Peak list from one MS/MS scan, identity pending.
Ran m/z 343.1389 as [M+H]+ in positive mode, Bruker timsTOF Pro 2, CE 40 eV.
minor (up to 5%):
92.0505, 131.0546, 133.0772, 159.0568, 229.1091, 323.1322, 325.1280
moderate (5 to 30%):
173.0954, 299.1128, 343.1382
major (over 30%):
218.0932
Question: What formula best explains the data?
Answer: C15H17F3N4O2
Question: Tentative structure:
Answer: Cc1nc(C)n(-c2ccc(C(=O)N(CCO)CC(F)(F)F)cc2)n1
Question: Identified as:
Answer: 4-(3,5-dimethyl-1H-1,2,4-triazol-1-yl)-N-(2-hydroxyethyl)-N-(2,2,2-trifluoroethyl)benzamide
